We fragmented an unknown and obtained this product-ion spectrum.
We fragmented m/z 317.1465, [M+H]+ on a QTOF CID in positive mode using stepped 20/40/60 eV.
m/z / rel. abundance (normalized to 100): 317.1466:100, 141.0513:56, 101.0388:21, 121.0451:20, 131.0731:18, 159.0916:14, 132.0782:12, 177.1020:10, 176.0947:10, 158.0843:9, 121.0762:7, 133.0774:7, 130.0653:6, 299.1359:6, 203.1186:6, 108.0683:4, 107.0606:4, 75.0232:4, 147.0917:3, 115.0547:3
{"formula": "C18H18F2N2O", "groups": "lactam; aniline nitrogen; benzene ring; aryl fluoride", "smiles": "CC(Nc1ccc2c(c1)CCCC(=O)N2)c1ccc(F)cc1F"}
